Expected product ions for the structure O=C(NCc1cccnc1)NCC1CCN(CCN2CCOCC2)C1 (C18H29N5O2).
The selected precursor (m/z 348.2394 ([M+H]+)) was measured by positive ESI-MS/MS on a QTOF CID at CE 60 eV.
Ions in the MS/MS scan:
strong, >30%	70.066 [C4H8N+], 114.092 [C6H12NO+], 153.103 [C8H13N2O+]
medium, 5-30%	68.050 [C4H6N+], 84.080 [C5H10N+], 92.049 [C6H6N+], 108.079 [C7H10N+], 110.096 [C7H12N+], 135.055 [C7H7N2O+]
weak, <5%	79.056 [C6H7+], 81.070 [C6H9+], 97.090 [C6H11N+], 98.096 [C6H12N+], 127.122 [C7H15N2+], 167.085
